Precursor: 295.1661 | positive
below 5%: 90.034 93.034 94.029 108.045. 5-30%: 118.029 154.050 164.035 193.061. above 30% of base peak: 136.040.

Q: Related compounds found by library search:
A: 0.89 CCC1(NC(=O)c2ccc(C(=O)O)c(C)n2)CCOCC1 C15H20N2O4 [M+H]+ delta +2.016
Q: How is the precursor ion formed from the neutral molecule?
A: [M+H]+
Q: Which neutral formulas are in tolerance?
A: C16H18N6 (-1.6 ppm), C15H22N2O4 (+2.9 ppm), C13H24F2N2OS (+3.7 ppm); 22 CHNOPSFCl formulas within 10 ppm
Q: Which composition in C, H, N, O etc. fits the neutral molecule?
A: C15H22N2O4
Q: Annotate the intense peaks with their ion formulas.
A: 193.061 C9H9N2O3+, 164.035 C8H6NO3+, 136.040 C7H6NO2+, 118.029 C7H4NO+, 108.045 C6H6NO+
Q: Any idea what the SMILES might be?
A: COC(CNC(=O)c1ccc(C(=O)O)c(C)n1)C(C)(C)C
Q: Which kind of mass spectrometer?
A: Bruker timsTOF Pro 2
Q: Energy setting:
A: 40 eV
Q: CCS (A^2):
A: 173.3
